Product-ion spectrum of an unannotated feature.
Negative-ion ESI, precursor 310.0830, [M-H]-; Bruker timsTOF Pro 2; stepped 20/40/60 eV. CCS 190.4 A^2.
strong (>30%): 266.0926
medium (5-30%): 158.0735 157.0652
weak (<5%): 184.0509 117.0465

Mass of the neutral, [M-H]- basis: 310.0830 + 1.0073 = 311.0903 Da
51 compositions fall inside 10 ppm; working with C16H13N3O4 (-1.1 ppm; RDBE 12).
Fragment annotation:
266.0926 C15H12N3O2-, loss of carbon dioxide (CO2)
158.0735 C9H8N3-, loss of C7H4O4
We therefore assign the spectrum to N(C(=O)c1ccoc1C)c1ccc(-n2ccc(C(=O)O)n2)cc1, a compound of formula C16H13N3O4.
